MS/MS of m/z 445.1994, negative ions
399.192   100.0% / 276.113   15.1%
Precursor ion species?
[M+HCOO]-
Neutral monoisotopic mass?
400.2012
Elemental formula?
C23H24N6O
Give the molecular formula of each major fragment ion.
399.192 C23H23N6O-
Losses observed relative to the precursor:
CH2O2 (formic acid from the adduct) to 399.192
Structural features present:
amide, benzene ring, imidazole, pyrimidine
Connectivity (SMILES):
Cc1cc(C)nc(NC(Cc2ccccc2)C(=O)NCc2nc3ccccc3[nH]2)n1
Which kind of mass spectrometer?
Orbitrap ID-X
Which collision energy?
NCE 20%
